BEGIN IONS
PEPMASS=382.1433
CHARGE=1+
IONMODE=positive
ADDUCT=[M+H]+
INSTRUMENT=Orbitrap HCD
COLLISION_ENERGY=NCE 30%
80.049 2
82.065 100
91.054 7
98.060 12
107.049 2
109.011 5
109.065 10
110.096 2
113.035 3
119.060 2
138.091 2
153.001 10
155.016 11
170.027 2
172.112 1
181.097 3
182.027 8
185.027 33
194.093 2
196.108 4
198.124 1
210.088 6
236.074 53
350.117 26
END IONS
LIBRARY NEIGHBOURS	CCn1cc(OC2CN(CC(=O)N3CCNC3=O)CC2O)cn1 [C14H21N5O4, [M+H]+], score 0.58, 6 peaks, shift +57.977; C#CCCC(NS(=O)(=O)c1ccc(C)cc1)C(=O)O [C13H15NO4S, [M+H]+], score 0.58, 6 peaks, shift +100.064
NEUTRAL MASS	381.1358
FORMULA	C17H23N3O5S
FRAGMENTS	236.074 C12H14NO2S+; 185.027 C8H9O3S+; 82.065 C5H8N+
SMILES	C1(=O)NC(=O)NC1(C)C1CCN(S(=O)(=O)c2ccccc2COC)CC1
